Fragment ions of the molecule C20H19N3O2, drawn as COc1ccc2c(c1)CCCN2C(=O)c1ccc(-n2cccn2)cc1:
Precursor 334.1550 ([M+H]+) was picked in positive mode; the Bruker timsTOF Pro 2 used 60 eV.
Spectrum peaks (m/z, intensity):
- 116.0499:100 <C8H6N+>
- 143.0608:77 <C9H7N2+>
- 171.0557:51 <C10H7N2O+>
- 142.0529:36 <C9H6N2+>
- 117.0451:26
- 89.0387:23 <C7H5+>
- 115.0546:10 <C9H7+>
- 90.0341:6 <C6H4N+>
- 130.0656:4 <C9H8N+>
- 102.0341:4 <C7H4N+>
- 147.0685:3 <C9H9NO+>
- 162.0915:3 <C10H12NO+>
- 131.0722:2 <C9H9N+>
Collision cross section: 181.0
